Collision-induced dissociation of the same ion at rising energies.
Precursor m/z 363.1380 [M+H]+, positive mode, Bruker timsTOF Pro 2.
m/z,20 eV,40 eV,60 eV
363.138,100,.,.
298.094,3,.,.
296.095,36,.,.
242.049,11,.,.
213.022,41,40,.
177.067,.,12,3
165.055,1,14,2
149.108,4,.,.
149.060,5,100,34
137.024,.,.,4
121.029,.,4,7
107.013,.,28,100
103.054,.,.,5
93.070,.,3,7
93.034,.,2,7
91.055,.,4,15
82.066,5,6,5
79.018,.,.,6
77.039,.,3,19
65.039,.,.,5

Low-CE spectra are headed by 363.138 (C18H23N2O4S+); high-CE spectra are headed by 107.013 (C6H3O2+).
- Annotated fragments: 296.095 C14H18NO4S+, 242.049 C10H12NO4S+, 213.022 C9H9O4S+, 149.060 C9H9O2+, 107.013 C6H3O2+, 91.055 C7H7+, 77.039 C6H5+
- Assigned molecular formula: C18H22N2O4S
- Putative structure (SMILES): C1COc2ccc(S(=O)(=O)N3CCC(n4cccc4)CC3)cc2OC1
